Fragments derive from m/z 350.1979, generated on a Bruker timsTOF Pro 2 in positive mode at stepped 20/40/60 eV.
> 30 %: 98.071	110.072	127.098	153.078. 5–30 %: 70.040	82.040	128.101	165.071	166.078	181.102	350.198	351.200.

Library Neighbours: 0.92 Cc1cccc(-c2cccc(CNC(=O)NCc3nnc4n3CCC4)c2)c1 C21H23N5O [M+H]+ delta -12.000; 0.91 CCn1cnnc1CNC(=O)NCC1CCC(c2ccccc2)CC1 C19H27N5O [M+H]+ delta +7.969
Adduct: [M+H]+
Candidate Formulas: C20H23N5O (+1.0 ppm), C15H23F4N5 (+4.8 ppm), C19H27NO5 (+4.9 ppm), C9H25F2N7O5 (+6.0 ppm), C14H28ClN5O3 (+7.3 ppm); 31 CHNOPSFCl formulas within 10 ppm
Formula: C20H23N5O
Groups: urea; benzene ring
Smiles: C(=O)(NCc1cccc(-c2cccc(C)c2)c1)NCc1nncn1CC
